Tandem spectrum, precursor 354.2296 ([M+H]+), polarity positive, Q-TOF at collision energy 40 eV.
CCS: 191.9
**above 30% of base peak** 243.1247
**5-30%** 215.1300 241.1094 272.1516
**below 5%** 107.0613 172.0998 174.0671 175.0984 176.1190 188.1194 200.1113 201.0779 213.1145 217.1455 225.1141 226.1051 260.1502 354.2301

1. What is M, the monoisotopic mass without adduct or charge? 353.2216
2. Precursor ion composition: C20H28N5O+
3. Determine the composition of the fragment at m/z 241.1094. C13H13N4O+
4. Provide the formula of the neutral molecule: C20H27N5O
5. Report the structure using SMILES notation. Cc1cc(C)nc(-n2cc(C(=O)N3CC4C(C3)C4(C)C)c(C(C)C)n2)n1
